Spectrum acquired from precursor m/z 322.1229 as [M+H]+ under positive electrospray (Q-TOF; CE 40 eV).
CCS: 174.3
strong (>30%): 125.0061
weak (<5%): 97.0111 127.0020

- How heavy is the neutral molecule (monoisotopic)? 321.1147
- Give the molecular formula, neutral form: C15H19N3O3S
- Structure, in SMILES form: Cc1ccc(C(=O)N2CCOCC2c2nnc(C(C)C)o2)s1
